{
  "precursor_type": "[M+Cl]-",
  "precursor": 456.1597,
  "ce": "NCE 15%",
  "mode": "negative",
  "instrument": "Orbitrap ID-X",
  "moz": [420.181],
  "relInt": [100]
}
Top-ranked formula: C26H23N5O. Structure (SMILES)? CC(C)C(NC(=O)c1cc(-c2cccnc2)nc2ccccc12)c1nc2ccccc2[nH]1.
